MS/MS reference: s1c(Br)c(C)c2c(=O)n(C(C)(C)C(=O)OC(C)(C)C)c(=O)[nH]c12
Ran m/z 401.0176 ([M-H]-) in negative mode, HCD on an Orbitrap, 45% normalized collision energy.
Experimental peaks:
strong (>30%): 258.918 300.966
medium (5-30%): 314.981 78.919
weak (<5%): 150.997 41.998 401.018 57.035 73.066 344.956
